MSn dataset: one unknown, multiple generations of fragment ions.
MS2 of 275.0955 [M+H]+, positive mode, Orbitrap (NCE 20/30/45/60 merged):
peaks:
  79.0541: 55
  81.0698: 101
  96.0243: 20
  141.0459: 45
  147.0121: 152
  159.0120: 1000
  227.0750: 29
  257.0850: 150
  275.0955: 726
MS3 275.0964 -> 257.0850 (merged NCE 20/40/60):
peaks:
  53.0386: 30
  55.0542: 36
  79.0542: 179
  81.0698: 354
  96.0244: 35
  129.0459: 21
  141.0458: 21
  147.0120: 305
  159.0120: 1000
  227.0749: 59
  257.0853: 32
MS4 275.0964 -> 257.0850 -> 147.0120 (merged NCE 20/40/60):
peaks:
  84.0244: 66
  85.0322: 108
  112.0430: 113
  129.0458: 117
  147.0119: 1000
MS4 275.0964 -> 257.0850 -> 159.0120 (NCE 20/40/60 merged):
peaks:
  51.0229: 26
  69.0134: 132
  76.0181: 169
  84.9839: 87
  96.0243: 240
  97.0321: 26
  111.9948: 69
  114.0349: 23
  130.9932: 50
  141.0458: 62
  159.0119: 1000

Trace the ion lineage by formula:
C12H17ClFN2O2+ -(H2O)-> C12H15ClFN2O+ -(C7H10O)-> C5H5ClFN2+
C12H17ClFN2O2+ -(H2O)-> C12H15ClFN2O+ -(C6H10O)-> C6H5ClFN2+
FORMULA	C12H16ClFN2O2
SMILES	OC1(CCNc2c(F)cncc2Cl)CCOCC1
